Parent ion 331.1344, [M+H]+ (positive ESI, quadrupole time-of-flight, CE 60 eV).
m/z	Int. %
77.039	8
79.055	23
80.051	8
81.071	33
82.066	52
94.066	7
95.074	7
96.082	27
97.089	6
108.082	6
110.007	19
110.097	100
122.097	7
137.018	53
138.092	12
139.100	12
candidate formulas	C15H18N6OS (+2.6 ppm), C17H24F2S2 (-4.9 ppm), C19H20ClFN2 (-8.4 ppm); 62 CHNOPSFCl formulas within 10 ppm
formula	C15H18N6OS
rdbe	10
groups	amide, tertiary amine, nitrile, piperidine, thiophene
smiles	N#Cc1ccsc1NC(=O)CN1CCCCC1Cn1cncn1
